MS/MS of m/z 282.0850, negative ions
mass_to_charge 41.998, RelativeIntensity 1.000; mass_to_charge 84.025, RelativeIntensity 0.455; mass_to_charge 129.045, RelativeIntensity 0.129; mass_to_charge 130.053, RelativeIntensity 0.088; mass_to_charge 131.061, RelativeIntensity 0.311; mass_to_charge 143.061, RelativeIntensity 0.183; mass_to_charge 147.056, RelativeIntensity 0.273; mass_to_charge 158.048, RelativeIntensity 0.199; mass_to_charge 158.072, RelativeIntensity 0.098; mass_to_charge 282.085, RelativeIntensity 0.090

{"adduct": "[M-H]-", "formula": "C13H12F3N3O", "fragments": "158.072 C9H8N3-, 158.048 C9H6N2O-, 143.061 C9H7N2-, 131.061 C8H7N2-, 130.053 C8H6N2-, 129.045 C8H5N2-, 84.025 C4H3FN-, 41.998 CNO-", "groups": "amide; pyridine; trifluoromethyl", "smiles": "c1(CC(=O)N2CC(C(F)(F)F)C2)c[nH]c2ncccc12", "instrument": "Orbitrap ID-X", "collision_energy": "NCE 45%"}
